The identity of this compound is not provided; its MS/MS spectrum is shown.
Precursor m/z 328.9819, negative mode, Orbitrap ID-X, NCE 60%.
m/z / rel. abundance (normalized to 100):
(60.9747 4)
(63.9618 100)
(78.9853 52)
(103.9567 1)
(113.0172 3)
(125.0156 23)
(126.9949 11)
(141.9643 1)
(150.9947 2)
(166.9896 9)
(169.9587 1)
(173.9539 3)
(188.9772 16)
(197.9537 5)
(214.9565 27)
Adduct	[M-H]-
Neutral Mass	329.9900
Precursor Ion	C12H10ClN2O3S2-
Fragments	214.9565 C8H4ClO3S-, 197.9537 C8H3ClO2S-, 173.9539 C6H3ClO2S-, 78.9853 CH3O2S-, 63.9618 O2S-, 60.9747 CHOS-
Formula	C12H11ClN2O3S2
Rdbe	8
Groups	amide; benzene ring; thiazole; aryl chloride
Smiles	Cc1csc(NC(=O)CS(=O)(=O)c2ccc(Cl)cc2)n1
Name	2-[(4-chlorophenyl)sulfonyl]-N-(4-methyl-1,3-thiazol-2-yl)acetamide
